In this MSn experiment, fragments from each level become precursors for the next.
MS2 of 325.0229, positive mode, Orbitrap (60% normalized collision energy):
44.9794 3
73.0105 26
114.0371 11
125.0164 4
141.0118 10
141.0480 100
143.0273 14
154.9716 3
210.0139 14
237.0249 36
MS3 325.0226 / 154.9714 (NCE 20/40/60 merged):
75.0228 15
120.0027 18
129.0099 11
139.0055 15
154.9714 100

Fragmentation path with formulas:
C14H14ClN2OS2+, minus C7H10N2OS gives C7H4ClS+
Ionization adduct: [M+H]+. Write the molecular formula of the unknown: C14H13ClN2OS2. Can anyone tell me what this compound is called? 2-(4-chlorophenyl)-5-methyl-3-(5-methyl-1,3-thiazol-2-yl)-1,3-thiazolidin-4-one. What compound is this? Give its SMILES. Cc1cnc(N2C(=O)C(C)SC2c2ccc(Cl)cc2)s1.
